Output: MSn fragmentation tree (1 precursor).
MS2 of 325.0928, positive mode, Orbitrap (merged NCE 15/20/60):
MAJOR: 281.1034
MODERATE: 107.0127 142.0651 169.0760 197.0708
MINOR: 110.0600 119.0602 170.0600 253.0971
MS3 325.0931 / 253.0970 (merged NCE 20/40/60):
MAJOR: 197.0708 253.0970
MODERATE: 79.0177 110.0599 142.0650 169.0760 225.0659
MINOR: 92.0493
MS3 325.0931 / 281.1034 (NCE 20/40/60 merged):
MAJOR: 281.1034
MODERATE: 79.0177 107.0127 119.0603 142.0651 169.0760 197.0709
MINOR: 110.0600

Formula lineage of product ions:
C16H13N4O4+, minus CO2 gives C15H13N4O2+
What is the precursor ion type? [M+H]+. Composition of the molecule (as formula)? C16H12N4O4. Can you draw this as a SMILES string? O=C(O)c1nnn(-c2ccc3c(c2)OCCO3)c1-c1ccccn1. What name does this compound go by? 1-(2,3-DIHYDRO-1,4-BENZODIOXIN-6-YL)-5-(PYRIDIN-2-YL)-1H-1,2,3-TRIAZOLE-4-CARBOXYLIC ACID.
